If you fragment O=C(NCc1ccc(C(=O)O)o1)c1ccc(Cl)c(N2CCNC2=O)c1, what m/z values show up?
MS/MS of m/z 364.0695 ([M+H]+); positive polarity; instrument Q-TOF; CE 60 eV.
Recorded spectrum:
Major (over 30%): 79.018 / 97.029 / 117.058 / 125.023 / 159.056 / 187.051 / 195.032 | Moderate (5 to 30%): 69.034 / 81.034 / 104.050 / 123.995 / 132.045 / 139.006 / 139.019 / 179.987 / 223.028
Ion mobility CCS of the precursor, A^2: 176.3
